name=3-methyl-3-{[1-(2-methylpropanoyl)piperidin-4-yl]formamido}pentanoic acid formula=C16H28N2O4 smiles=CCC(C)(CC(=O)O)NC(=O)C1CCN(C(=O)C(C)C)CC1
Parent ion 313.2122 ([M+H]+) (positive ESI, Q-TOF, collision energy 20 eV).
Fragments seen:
112.076, 33 = C6H10NO+
129.102, 3 = C6H13N2O+
132.102, 7 = C6H14NO2+
181.134, 100 = C10H17N2O+
182.119, 5 = C10H16NO2+
199.144, 9 = C10H19N2O2+
200.128, 4 = C10H18NO3+
243.171, 13 = C12H23N2O3+
295.202, 5 = C16H27N2O3+
313.213, 63 = C16H29N2O4+
Collision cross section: 171.9
